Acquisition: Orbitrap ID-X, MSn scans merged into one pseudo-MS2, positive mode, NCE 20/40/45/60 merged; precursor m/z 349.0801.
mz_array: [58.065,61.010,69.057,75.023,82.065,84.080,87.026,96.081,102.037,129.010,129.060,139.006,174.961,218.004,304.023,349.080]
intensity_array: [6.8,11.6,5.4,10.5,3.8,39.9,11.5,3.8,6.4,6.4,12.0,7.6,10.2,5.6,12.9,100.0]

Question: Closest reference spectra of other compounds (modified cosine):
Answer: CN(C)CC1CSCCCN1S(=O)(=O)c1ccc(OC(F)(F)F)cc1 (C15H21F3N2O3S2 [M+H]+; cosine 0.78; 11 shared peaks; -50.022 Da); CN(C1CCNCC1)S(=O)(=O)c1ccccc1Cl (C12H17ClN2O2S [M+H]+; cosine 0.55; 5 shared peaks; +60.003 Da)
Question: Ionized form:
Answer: [M+H]+
Question: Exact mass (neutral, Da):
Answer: 348.0733
Question: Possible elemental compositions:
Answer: C14H21ClN2O2S2 (-1.4 ppm), C11H19ClF2N2O4S (+1.8 ppm), C14H13ClN6O3 (-2.7 ppm), C16H22Cl2O2S (+3.1 ppm), C15H22ClO3PS (+3.6 ppm); 60 CHNOPSFCl formulas within 5 ppm
Question: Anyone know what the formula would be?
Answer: C14H21ClN2O2S2
Question: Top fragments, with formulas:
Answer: 304.023 C12H15ClNO2S2+; 129.060 C6H11NS+; 87.026 C4H7S+; 84.080 C5H10N+; 61.010 C2H5S+
Question: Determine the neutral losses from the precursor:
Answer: C2H7N (dimethylamine or ethylamine) to 304.023
Question: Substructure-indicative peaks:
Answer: 58.065 = dimethyliminium
Question: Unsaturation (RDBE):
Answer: 5
Question: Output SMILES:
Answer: CN(C)CC1CSCCCN1S(=O)(=O)c1cccc(Cl)c1
